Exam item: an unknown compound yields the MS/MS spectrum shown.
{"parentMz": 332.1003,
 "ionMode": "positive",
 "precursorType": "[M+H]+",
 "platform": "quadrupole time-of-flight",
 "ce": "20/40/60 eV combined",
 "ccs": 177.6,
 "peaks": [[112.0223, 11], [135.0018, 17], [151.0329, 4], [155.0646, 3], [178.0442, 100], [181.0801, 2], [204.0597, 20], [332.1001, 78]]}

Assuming [M+H]+, subtracting the adduct gives 332.1003 - 1.0073 = 331.0930 Da for the neutral.
Formula: C15H17N5S2, +1.5 ppm, RDBE 10 (one of 69 candidates at 10 ppm).
Sub-formulas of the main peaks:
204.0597 C10H10N3S+, loss of C5H8N2S
178.0442 C8H8N3S+, loss of C7H10N2S
151.0329 C7H7N2S+, loss of C8H11N3S
135.0018 C6H3N2S+, loss of C9H15N3S
112.0223 C5H6NS+, loss of C10H12N4S
Proposed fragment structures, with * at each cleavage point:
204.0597 *CCN(CC*)c1ncnc2sccc12
135.0018 *c1ncnc2sccc12
112.0223 *CCc1cscn1
Formula C15H17N5S2 - structure c1nc(N2CCN(CCc3cscn3)CC2)c2ccsc2n1.
